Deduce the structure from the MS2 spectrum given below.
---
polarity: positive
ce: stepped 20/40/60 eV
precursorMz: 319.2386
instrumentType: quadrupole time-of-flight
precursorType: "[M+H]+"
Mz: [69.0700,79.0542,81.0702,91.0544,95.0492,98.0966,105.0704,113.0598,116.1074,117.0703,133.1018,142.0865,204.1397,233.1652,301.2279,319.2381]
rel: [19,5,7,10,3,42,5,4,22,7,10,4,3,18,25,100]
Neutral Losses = H2O (water) to 301.2279
Formula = C19H30N2O2
Smiles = CC(C)c1ccc(CCCNC(=O)N2CC(C(C)(C)O)C2)cc1
